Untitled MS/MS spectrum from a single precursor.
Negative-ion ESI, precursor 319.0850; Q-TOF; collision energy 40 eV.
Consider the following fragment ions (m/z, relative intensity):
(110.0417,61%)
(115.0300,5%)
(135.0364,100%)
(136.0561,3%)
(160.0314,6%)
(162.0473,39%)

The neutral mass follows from [M-H]- as 319.0850 + 1.0073 = 320.0923 Da.
Of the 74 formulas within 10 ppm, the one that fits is C14H13FN4O4 (+0.6 ppm, RDBE 10).
Main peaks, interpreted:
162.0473 C8H5FN3-, loss of C6H7NO4
160.0314 C8H3FN3-, loss of C6H9NO4
Possible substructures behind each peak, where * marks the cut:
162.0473 *c1cnn(-c2ccc(F)cc2)n1
160.0314 *c1cnn(-c2ccc(F)cc2)n1
The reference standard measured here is 4-[2-(4-fluorophenyl)-2H-1,2,3-triazole-4-carbonyl]morpholine-3-carboxylic acid, C14H13FN4O4, O=C(c1cnn(-c2ccc(F)cc2)n1)N1CCOCC1C(=O)O.
